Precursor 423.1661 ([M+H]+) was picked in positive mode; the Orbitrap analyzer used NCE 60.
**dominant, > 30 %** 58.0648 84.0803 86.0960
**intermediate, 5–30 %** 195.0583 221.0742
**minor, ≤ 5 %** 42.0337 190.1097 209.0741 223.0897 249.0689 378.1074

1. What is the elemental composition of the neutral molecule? C20H24F2N4O2S
2. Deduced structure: CN(C)CCCn1c2c(c(SCC(=O)Nc3ccc(F)cc3F)nc1=O)CCC2
